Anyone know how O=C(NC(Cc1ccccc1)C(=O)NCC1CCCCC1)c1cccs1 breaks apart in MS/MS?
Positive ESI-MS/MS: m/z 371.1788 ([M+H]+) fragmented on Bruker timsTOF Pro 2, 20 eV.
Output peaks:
97.101 <5> "C7H13+" / 110.990 <10> "C5H3OS+" / 114.128 <70> "C7H16N+" / 230.064 <100> "C13H12NOS+" / 232.061 <6> / 258.059 <45> "C14H12NO2S+" / 260.056 <4> / 371.178 <4> "C21H27N2O2S+"
